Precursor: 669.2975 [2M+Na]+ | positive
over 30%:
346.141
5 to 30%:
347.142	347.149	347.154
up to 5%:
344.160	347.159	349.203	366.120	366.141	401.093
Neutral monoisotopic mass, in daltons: 323.1533
Formula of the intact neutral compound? C17H22FNO4
MS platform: Bruker timsTOF Pro 2
Which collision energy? 20 eV
Collision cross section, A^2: 259.4
